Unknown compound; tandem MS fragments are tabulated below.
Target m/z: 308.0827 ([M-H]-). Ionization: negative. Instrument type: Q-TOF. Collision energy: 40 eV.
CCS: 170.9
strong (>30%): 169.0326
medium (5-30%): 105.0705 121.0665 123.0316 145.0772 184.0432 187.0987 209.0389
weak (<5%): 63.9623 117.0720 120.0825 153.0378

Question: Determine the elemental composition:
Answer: C12H15N5O3S
Question: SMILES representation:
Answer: CNC(=O)c1nn[nH]c1NS(=O)(=O)c1ccc(C)c(C)c1
Question: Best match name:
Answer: 5-(3,4-dimethylbenzenesulfonamido)-N-methyl-1H-1,2,3-triazole-4-carboxamide
